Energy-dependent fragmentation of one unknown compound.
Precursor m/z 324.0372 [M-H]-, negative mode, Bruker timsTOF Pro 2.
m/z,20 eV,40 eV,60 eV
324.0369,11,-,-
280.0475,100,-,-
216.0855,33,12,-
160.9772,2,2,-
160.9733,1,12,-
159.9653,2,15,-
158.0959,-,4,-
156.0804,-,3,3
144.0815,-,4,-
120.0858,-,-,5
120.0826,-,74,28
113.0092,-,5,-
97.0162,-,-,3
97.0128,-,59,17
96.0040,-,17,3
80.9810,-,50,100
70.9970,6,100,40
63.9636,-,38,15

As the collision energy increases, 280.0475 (C13H14NO2S2-) gives way to 80.9810 (C4HS-) as the dominant ion.
FRAGMENTS: 280.0475 C13H14NO2S2-, 160.9733 C5H5O2S2-, 159.9653 C5H4O2S2-, 120.0826 C8H10N-, 97.0128 C5H5S-, 96.0040 C5H4S-, 80.9810 C4HS-, 63.9636 O2S-
FORMULA: C14H15NO4S2
NAME: 5-[(2,4-dimethylphenyl)sulfamoyl]-3-methylthiophene-2-carboxylic acid
SMILES: Cc1ccc(NS(=O)(=O)c2cc(C)c(C(=O)O)s2)c(C)c1
